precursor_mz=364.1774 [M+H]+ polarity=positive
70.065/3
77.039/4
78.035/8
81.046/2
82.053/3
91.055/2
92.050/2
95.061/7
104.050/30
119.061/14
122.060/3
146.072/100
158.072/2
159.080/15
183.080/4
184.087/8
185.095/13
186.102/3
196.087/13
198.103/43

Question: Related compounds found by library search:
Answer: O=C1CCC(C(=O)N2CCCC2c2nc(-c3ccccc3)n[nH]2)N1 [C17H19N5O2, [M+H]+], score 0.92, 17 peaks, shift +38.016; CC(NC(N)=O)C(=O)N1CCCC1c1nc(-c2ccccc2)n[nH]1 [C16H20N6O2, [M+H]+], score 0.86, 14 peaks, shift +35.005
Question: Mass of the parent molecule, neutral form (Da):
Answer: 363.1695
Question: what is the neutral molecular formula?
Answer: C20H21N5O2
Question: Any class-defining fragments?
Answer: 77.039 = phenyl; 70.065 = pyrrolinium (proline/pyrrolidine immonium)
Question: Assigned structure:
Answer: COc1ccc(NC(=O)N2CCCC2c2nc(-c3ccccc3)n[nH]2)cc1
Question: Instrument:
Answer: Bruker timsTOF Pro 2
Question: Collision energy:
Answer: 60 eV
Question: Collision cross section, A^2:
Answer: 192.1
